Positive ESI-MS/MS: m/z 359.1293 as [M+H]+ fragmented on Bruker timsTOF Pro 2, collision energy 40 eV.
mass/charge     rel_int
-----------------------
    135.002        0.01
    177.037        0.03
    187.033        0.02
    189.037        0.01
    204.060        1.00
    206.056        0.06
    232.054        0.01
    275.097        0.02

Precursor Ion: C16H19N6O2S+
Formula: C16H18N6O2S
Smiles: Cc1noc(C(C)NC(=O)C2CCCN2c2ncnc3sccc23)n1
